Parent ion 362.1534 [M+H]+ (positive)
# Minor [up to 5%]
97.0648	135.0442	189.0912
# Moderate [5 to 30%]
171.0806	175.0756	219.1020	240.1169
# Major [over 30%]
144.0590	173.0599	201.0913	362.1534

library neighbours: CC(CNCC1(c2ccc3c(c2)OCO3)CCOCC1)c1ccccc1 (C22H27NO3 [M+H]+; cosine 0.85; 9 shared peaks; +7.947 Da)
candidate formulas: C18H23N3O3S (+0.3 ppm), C14H26ClF2NO5 (-1.8 ppm), C11H26ClFN5O3P (+4.3 ppm), C11H20FN9O2S (+4.6 ppm), C14H22F2N5O2P (-5.0 ppm); 40 CHNOPSFCl formulas within 5 ppm
formula: C18H23N3O3S
precursor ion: C18H24N3O3S+
smiles: CCCc1nsc(NCC2(c3ccc4c(c3)OCO4)CCOCC2)n1
instrument: Orbitrap ID-X
collision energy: 20% (normalized)
